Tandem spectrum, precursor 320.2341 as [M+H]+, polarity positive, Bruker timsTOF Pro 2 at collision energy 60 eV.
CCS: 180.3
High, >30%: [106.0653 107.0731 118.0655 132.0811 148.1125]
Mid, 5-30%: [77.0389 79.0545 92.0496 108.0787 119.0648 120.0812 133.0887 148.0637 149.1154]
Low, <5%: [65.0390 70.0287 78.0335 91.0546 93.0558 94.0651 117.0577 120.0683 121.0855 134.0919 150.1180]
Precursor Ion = C18H30N3O2+
Fragments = 148.1125 C10H14N+; 133.0887 C9H11N+; 132.0811 C9H10N+; 120.0812 C8H10N+; 118.0655 C8H8N+; 107.0731 C7H9N+; 106.0653 C7H8N+; 92.0496 C6H6N+
Formula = C18H29N3O2
Rdbe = 6
Groups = urea; pyridine; morpholine
Smiles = CCC1(C)CN(C(=O)NC(c2ncccc2C)C(C)C)CCO1
